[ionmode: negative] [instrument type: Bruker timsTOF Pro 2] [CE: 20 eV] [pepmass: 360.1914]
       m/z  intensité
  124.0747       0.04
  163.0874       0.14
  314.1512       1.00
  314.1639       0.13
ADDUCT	[M-H]-
FORMULA	C19H27N3O4
NAME	ethyl 1-({[4-(dimethylcarbamoyl)phenyl]carbamoyl}methyl)piperidine-3-carboxylate
SMILES	CCOC(=O)C1CCCN(CC(=O)Nc2ccc(C(=O)N(C)C)cc2)C1
